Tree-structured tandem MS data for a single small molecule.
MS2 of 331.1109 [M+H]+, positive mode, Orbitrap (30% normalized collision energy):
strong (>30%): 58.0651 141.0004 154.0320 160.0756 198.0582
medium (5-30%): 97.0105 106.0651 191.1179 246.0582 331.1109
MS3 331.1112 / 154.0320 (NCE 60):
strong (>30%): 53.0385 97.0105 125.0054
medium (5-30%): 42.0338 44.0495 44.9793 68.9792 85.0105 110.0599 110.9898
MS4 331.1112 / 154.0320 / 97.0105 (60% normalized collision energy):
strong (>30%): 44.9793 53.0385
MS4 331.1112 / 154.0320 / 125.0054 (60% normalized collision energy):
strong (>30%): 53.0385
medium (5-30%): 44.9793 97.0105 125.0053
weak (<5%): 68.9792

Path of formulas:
C17H19N2O3S+, minus C10H11NO2 gives C7H8NOS+, minus C2H3NO gives C5H5S+
C17H19N2O3S+, minus C10H11NO2 gives C7H8NOS+, minus CH3N gives C6H5OS+
Formula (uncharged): C17H18N2O3S. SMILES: CN(Cc1ccsc1C(=O)O)C1CCN(c2ccccc2)C1=O. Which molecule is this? 3-{[methyl(2-oxo-1-phenylpyrrolidin-3-yl)amino]methyl}thiophene-2-carboxylic acid.
